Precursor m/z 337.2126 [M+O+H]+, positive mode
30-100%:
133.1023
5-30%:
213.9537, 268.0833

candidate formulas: C18H28N2O3 (+1.3 ppm), C12H29N6O2P (+4.5 ppm), C15H32N2O3S (-9.2 ppm); 15 CHNOPSFCl formulas within 10 ppm
formula: C18H28N2O3
rdbe: 6
smiles: CCc1ccc(C(C)NC(=O)C(C)N2CC(O)CC2CO)cc1
instrument: Bruker timsTOF Pro 2
collision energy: 60 eV
ccs: 178.4
